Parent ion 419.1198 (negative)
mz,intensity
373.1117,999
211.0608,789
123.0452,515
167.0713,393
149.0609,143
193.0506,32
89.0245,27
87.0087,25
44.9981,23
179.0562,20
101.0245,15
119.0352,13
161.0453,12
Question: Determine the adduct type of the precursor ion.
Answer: [M+HCOO]-
Question: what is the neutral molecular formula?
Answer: C16H22O10
Question: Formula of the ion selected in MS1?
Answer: C17H23O12-
Question: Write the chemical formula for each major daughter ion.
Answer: 211.0608 C10H11O5-, 193.0506 C10H9O4-, 167.0713 C9H11O3-, 149.0609 C9H9O2-, 123.0452 C7H7O2-
Question: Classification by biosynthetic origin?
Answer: Terpenoids; Monoterpenoids
Question: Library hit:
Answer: Geniposidic acid
Question: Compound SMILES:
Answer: C(=O)(O)C1=COC(OC2OC(CO)C(O)C(O)C2O)C2C(CO)=CCC12
Question: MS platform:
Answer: Orbitrap ID-X
Question: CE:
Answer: NCE 20%
